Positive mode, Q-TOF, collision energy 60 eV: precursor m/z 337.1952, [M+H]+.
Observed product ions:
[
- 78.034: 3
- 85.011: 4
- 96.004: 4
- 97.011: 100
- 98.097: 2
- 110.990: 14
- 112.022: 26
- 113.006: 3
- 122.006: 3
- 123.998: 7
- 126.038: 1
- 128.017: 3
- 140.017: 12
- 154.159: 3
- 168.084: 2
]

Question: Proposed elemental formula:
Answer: C18H28N2O2S
Question: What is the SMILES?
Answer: s1c(CNC(C)=O)ccc1C(=O)N(CC(C)C)C1CCCCC1
